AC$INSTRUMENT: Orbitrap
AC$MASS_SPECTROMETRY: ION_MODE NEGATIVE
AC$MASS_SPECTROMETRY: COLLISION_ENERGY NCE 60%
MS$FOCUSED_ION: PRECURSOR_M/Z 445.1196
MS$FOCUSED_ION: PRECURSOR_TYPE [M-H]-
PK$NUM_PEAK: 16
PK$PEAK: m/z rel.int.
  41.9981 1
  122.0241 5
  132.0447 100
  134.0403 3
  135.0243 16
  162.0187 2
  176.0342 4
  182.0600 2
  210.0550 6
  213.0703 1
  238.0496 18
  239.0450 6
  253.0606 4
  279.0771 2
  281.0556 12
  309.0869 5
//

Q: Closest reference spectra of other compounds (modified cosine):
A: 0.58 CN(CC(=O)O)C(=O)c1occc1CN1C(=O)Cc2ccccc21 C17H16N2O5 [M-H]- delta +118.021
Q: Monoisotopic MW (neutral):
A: 446.1278
Q: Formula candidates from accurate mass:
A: C25H19FN2O5 (-2.1 ppm), C16H21F2N6O5P (-2.3 ppm), C17H21ClF2N6O4 (-2.7 ppm), C22H27N2O2PS2 (+3.9 ppm); 150 CHNOPSFCl formulas within 5 ppm
Q: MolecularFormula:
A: C25H19FN2O5
Q: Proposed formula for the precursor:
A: C25H18FN2O5-
Q: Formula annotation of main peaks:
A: 309.0869 C17H13N2O4-; 281.0556 C15H9N2O4-; 253.0606 C14H9N2O3-; 238.0496 C14H8NO3-; 176.0342 C9H6NO3-; 134.0403 C8H5FN-; 132.0447 C8H6NO-; 122.0241 C6H4NO2-
Q: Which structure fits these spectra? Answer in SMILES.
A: O=C(Cc1ccc(F)cc1)Nc1c(C(=O)Nc2ccc3c(c2)OCCO3)oc2ccccc12
